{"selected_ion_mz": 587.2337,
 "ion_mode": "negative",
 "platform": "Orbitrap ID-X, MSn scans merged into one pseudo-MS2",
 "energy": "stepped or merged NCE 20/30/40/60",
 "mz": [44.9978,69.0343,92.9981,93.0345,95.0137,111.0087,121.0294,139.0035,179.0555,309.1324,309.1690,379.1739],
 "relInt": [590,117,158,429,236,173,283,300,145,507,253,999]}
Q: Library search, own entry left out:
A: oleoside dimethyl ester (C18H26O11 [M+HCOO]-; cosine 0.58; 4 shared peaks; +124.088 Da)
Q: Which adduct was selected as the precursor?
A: [M+HCOO]-
Q: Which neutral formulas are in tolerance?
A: C24H39F4N2O3PS (0.0 ppm), C26H38O12 (-1.5 ppm), C33H35ClN2O3 (+3.5 ppm); 199 CHNOPSFCl formulas within 5 ppm
Q: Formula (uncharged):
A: C26H38O12
Q: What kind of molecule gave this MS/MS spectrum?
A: Carbohydrates and carbohydrate conjugates
Q: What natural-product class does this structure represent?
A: Terpenoids / Monoterpenoids / Secoiridoid monoterpenoids
Q: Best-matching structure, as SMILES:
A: CC=C1C(OC2OC(CO)C(O)C(O)C2O)OC=C2C(=O)OC3CC(C(C)CO)C(COC(=O)CC21)C3C
Q: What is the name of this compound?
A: Jasminin
Q: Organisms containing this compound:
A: Jasminum mesnyi, Jasminum sambac, Jasminum fluminense, among others
